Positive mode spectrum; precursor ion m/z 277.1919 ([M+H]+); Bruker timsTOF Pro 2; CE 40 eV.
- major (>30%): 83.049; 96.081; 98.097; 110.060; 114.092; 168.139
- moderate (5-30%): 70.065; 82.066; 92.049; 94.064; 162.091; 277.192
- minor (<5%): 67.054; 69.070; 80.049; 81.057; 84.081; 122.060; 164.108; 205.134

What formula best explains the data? C16H24N2O2. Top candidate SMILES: Cc1cccc(OC2CCN(CC3CCOC3)CC2)n1.
